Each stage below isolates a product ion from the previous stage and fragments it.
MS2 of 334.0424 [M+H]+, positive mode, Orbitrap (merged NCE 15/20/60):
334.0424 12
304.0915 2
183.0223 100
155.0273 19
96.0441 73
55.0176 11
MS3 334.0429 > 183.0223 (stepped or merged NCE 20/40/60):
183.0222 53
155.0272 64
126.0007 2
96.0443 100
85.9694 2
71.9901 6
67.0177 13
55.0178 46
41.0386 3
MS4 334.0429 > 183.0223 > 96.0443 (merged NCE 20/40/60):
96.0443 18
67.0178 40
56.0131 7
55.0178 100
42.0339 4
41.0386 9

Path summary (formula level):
C13H12N5O2S2+ -(C6H5N3S)-> C7H7N2O2S+
Give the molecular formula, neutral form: C13H11N5O2S2. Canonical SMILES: Cc1cc(=O)nc(SCC(=O)Nc2cccc3nsnc23)[nH]1. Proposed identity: N-(2,1,3-benzothiadiazol-4-yl)-2-[(4-hydroxy-6-methylpyrimidin-2-yl)sulfanyl]acetamide.
